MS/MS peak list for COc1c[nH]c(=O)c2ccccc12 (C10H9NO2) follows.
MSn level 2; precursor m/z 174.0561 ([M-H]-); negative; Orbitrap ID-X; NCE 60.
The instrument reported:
131.0375 273
142.0297 125
159.0324 999
